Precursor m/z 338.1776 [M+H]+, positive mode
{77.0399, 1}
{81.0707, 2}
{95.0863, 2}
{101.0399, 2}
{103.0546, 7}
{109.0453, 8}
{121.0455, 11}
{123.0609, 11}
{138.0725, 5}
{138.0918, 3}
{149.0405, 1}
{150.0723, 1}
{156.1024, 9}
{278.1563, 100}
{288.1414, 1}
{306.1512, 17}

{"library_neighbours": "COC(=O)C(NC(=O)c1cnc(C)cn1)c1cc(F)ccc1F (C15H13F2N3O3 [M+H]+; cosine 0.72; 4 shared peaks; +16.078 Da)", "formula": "C18H24FNO4", "neutral_losses": "CH4O (methanol) to 306.1512; C2H4O2 (acetic acid) to 278.1563", "smiles": "COC(C)(C(=O)N1CCC(CCC(=O)O)CC1)c1ccccc1F", "instrument": "Bruker timsTOF Pro 2", "collision_energy": "stepped 20/40/60 eV", "ccs": "175.8"}
